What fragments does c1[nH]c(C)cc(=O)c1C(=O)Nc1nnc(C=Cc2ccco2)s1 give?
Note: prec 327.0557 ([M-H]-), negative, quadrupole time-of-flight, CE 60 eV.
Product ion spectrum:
30-100%: 108.046 [C6H6NO-],109.012,176.047. 5-30%: 72.986,118.030 [C7H4NO-],133.041 [C7H5N2O-],134.027. 0-5%: 108.003,121.982 [C4N3S-],134.023 [C7H4NO2-],177.059.
Collision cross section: 177.5
